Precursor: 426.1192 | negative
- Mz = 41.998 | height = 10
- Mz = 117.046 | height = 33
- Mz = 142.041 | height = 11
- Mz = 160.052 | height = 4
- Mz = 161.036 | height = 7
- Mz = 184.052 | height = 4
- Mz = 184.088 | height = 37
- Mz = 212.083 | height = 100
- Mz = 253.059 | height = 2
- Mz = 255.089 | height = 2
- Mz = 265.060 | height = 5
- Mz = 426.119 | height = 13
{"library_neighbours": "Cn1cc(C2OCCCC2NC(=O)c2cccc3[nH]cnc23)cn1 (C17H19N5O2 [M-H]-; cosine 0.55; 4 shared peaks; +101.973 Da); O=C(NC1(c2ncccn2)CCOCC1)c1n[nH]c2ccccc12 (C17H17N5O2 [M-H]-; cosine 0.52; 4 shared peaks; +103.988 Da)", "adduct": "[M-H]-", "candidate_formulas": "C12H27F2N3O7S2 (+1.5 ppm), C21H16F3N5O2 (+2.0 ppm), C15H26F5NO3S2 (-2.2 ppm), C17H22ClF4N3O3 (-4.9 ppm); 105 CHNOPSFCl formulas within 5 ppm", "formula": "C21H16F3N5O2", "fragments": "265.060 C13H8F3N2O-, 212.083 C12H10N3O-, 184.088 C11H10N3-, 184.052 C10H6N3O-, 160.052 C8H6N3O-, 142.041 C8H4N3-, 117.046 C7H5N2-, 41.998 CNO-", "groups": "amide, benzene ring, pyrrolidine, pyrazole, trifluoromethyl", "name": "3-(2-{3-[3-(TRIFLUOROMETHYL)PHENYL]-1,2,4-OXADIAZOL-5-YL}PYRROLIDINE-1-CARBONYL)-1H-INDAZOLE", "smiles": "O=C(c1n[nH]c2ccccc12)N1CCCC1c1nc(-c2cccc(C(F)(F)F)c2)no1", "instrument": "Orbitrap ID-X", "collision_energy": "30% (normalized)"}
